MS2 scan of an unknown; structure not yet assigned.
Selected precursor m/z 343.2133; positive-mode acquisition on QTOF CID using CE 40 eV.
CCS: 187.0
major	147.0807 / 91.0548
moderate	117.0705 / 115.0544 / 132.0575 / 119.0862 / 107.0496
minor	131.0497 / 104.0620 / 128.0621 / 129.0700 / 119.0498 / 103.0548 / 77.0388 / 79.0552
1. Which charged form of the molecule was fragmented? [M+H]+
2. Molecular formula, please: C19H26N4O2
3. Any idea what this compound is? 1-[3-(2-methoxyphenyl)prop-2-en-1-yl]-3-[(4-methyl-4H-1,2,4-triazol-3-yl)methyl]piperidin-3-ol
4. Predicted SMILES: c1ccc(OC)c(C=CCN2CCCC(O)(Cc3nncn3C)C2)c1
